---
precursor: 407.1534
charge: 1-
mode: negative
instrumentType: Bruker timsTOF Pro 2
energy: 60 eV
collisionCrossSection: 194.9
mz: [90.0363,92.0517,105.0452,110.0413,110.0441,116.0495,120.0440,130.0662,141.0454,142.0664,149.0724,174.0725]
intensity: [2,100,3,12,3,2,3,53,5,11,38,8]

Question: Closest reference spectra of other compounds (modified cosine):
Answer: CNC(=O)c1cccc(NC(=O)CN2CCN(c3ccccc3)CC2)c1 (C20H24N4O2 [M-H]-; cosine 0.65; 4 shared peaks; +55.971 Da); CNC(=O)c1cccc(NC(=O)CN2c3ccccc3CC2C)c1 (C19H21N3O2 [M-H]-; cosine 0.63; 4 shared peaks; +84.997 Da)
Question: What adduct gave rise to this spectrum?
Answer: [M-H]-
Question: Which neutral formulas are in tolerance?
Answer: C22H21FN4O3 (+2.2 ppm), C16H28F4O5S (+3.2 ppm), C20H20F4N4O (+8.2 ppm); 155 CHNOPSFCl formulas within 10 ppm
Question: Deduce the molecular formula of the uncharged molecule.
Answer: C22H21FN4O3
Question: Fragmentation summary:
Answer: 149.0724 C8H9N2O-, 141.0454 C9H5N2-, 105.0452 C6H5N2-
Question: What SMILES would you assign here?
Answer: O=C(CNC(=O)C1CCOC1c1cnn(-c2ccccc2F)c1)Nc1ccccc1
